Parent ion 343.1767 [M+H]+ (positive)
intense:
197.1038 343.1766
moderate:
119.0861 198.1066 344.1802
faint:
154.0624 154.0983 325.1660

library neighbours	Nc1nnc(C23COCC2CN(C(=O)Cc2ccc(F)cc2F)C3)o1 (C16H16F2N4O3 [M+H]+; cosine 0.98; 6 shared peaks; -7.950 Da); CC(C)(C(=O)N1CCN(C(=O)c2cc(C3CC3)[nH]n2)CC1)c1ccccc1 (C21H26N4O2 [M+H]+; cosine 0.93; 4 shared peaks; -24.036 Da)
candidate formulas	C18H22N4O3 (+0.7 ppm), C15H23FN4O4 (-2.7 ppm), C18H27FO3S (+8.6 ppm); 49 CHNOPSFCl formulas within 10 ppm
formula	C18H22N4O3
smiles	Cc1ccc(C)c(CC(=O)N2CC3COCC3(c3nnc(N)o3)C2)c1
instrument	Bruker timsTOF Pro 2
collision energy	20 eV
ccs	182.7
